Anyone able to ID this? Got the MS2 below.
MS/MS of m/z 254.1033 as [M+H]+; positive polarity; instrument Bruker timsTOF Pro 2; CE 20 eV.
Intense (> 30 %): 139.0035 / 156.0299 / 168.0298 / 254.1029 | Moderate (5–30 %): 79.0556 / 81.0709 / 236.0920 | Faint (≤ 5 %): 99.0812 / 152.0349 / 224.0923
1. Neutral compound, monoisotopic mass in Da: 253.0950
2. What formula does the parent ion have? C12H16NO5+
3. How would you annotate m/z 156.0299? C6H6NO4+
4. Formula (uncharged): C12H15NO5
5. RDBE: 6
6. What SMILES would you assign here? O=C(O)c1ccc(C(=O)NCCC2CCCO2)o1
